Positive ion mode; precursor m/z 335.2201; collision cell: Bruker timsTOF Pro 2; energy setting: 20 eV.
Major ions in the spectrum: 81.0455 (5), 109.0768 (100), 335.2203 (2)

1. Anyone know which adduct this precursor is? [M+H]+
2. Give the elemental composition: C16H26N6O2
3. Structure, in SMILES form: CCn1cc(CNCC2CC(c3nn(C)c(=O)n3C)CC2O)cn1
